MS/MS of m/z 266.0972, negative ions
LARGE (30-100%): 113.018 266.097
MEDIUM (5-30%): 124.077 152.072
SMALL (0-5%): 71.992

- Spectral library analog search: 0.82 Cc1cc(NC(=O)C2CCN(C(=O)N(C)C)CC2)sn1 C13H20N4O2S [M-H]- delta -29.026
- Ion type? [M-H]-
- What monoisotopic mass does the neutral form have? 267.1041
- What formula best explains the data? C12H17N3O2S
- Annotated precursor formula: C12H16N3O2S-
- Fragment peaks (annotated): 152.072 C8H10NO2-; 124.077 C7H10NO-; 113.018 C4H5N2S-
- Proposed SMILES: Cc1cc(NC(=O)CCCNC(=O)C2CC2)sn1
- MS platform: Bruker timsTOF Pro 2
- Energy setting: 20 eV
- Collision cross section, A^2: 163.4
